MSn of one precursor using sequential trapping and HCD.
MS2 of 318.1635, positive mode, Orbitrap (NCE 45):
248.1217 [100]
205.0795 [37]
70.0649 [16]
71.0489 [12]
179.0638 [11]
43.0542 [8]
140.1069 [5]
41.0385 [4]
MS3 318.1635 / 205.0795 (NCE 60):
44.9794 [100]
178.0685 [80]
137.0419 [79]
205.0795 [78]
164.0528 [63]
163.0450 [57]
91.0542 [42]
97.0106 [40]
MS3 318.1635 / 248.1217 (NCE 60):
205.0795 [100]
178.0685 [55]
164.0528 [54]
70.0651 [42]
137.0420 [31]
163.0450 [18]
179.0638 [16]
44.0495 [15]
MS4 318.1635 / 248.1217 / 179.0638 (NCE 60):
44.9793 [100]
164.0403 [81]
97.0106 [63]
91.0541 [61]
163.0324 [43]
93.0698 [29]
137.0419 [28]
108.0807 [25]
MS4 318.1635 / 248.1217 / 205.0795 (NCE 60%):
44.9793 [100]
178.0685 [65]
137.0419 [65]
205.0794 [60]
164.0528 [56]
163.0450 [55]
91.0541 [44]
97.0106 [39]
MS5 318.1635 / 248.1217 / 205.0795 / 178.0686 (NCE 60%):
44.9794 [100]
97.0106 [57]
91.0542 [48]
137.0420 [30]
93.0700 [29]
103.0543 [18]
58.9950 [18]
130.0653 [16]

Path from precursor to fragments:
C17H24N3OS+, minus C6H11NO gives C11H13N2S+
C17H24N3OS+, minus C4H6O gives C13H18N3S+, minus C4H7N gives C9H11N2S+
C17H24N3OS+, minus C4H6O gives C13H18N3S+, minus C2H5N gives C11H13N2S+, minus CHN gives C10H12NS+
Adduct	[M+H]+
Formula	C17H23N3OS
Smiles	CCCC(=O)N1CCN(c2nc3cc(C)cc(C)c3s2)CC1
